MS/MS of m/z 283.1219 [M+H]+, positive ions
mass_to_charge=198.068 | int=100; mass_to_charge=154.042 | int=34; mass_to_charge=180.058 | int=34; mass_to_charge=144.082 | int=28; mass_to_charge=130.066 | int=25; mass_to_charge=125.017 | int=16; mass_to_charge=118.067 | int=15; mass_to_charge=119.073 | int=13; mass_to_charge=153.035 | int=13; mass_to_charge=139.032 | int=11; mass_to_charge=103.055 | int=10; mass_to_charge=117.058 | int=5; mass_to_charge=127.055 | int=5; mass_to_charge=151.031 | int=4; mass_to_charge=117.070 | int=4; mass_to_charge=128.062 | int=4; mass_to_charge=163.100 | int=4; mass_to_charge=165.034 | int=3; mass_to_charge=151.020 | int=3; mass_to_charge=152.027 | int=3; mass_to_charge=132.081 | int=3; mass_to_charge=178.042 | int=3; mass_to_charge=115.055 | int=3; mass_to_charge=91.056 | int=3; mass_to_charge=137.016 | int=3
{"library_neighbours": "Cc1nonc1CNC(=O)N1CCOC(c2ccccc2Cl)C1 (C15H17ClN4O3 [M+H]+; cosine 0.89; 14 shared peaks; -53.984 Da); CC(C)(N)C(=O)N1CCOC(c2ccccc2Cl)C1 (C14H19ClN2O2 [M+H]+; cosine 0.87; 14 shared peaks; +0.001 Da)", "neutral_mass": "282.1135", "candidate_formulas": "C12H18N4O2S (-1.5 ppm), C12H15F5N2 (-3.2 ppm), C20H14N2 (-3.8 ppm), C14H19ClN2O2 (+4.0 ppm), C9H17ClF2N6 (-8.9 ppm); 26 CHNOPSFCl formulas within 10 ppm", "formula": "C14H19ClN2O2", "diagnostic_ions": "125.017 = chlorobenzyl", "smiles": "CCC(N)C(=O)N1CCOC(c2ccccc2Cl)C1", "instrument": "Bruker timsTOF Pro 2", "collision_energy": "40 eV"}
